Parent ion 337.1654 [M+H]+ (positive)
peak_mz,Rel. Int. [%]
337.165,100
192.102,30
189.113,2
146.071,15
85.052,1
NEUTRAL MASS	336.1586
FORMULA	C19H20N4O2
FRAGMENTS	192.102 C11H14NO2+; 146.071 C8H8N3+
SMILES	Cc1ccccc1OCC(=O)NCCn1ccc(-c2ccccn2)n1
INSTRUMENT	Orbitrap ID-X
COLLISION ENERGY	NCE 20
